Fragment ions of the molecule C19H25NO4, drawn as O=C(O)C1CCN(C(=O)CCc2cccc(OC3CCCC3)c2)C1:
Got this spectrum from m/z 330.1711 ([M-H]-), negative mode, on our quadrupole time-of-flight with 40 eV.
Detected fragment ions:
>30%: 114.0562 164.0722 232.1348
5-30%: 119.0504 121.0660 146.0611 147.0455 218.1187 286.1824
<5%: 146.0363 215.1066 257.1533
